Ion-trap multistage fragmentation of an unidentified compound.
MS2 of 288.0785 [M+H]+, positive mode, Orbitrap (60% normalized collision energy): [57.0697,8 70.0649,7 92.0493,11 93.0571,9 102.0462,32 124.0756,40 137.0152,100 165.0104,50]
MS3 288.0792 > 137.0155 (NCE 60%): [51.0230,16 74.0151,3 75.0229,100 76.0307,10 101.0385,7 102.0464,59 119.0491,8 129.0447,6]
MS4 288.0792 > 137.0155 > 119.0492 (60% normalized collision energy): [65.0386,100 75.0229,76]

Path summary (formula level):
C16H15ClNO2+ -(C8H9NO2)-> C8H6Cl+
Deduce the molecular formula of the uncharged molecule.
C16H14ClNO2
Class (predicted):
Cinnamic acids and derivatives / Cinnamic acid amides
Which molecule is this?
2-Propenamide, 3-(4-chlorophenyl)-N-(3-methoxyphenyl)-
Annotated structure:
COc1cccc(NC(=O)C=Cc2ccc(Cl)cc2)c1
